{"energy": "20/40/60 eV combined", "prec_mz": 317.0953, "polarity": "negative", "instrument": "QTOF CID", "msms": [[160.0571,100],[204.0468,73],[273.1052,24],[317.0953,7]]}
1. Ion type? [M-H]-
2. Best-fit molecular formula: C16H15FN2O4
3. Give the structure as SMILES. c1(F)ccc2cc(C(=O)N3CCOCC3C(=O)O)c(C)nc2c1
